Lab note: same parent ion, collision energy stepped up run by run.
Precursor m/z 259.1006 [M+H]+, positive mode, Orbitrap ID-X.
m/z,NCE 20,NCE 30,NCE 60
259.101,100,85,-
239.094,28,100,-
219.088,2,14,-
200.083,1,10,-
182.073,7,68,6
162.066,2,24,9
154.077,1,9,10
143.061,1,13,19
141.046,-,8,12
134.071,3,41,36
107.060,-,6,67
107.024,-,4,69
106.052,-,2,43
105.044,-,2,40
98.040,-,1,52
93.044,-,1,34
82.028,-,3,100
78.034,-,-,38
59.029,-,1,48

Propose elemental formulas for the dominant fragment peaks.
239.094 C10H12FN4O2+; 219.088 C10H11N4O2+; 182.073 C8H9FN3O+; 134.071 C7H8N3+; 107.024 C5H3N2O+; 105.044 C6H5N2+; 93.044 C5H5N2+; 59.029 C3H4F+
State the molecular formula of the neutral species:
C10H12F2N4O2
Connectivity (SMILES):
Cn1c(NCC(C)(F)F)c(C#N)c(=O)n(C)c1=O
